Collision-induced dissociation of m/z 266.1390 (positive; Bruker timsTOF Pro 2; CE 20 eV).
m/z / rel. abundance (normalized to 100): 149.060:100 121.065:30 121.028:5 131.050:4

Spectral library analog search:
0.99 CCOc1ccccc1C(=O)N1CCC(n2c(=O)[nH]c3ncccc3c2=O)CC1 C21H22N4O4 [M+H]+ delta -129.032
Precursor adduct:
[M+H]+
Formula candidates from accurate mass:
C14H19NO4 (+1.2 ppm), C11H20FNO5 (-3.1 ppm), C9H20ClN5O2 (+4.4 ppm); 12 CHNOPSFCl formulas within 10 ppm
Predicted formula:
C14H19NO4
Main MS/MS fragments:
149.060 C9H9O2+; 131.050 C9H7O+; 121.065 C8H9O+; 121.028 C7H5O2+
Rings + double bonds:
6
Substructures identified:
carboxylic acid, amide, benzene ring
What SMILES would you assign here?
CCOc1ccccc1C(=O)NC(C(=O)O)C(C)C
What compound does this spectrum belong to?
(2S)-2-[(2-ethoxyphenyl)formamido]-3-methylbutanoic acid
